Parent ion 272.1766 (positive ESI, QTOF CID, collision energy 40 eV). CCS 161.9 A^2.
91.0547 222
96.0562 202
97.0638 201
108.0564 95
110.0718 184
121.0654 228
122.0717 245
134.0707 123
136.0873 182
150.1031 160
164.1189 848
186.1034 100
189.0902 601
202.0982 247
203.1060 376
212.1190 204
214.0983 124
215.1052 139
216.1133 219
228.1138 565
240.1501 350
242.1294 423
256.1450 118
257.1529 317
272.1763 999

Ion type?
[M+H]+
Mass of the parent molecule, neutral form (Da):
271.1685
Formula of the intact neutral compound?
C16H21N3O
Write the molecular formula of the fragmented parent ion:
C16H22N3O+
Major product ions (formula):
242.1294 C14H16N3O+; 228.1138 C13H14N3O+; 203.1060 C11H13N3O+; 189.0902 C10H11N3O+; 164.1189 C9H14N3+
Tentative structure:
COc1ccccc1Cc1nnc2n1CCCCCC2
Name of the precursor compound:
3-[(2-methoxyphenyl)methyl]-5H,6H,7H,8H,9H,10H-[1,2,4]triazolo[4,3-a]azocine
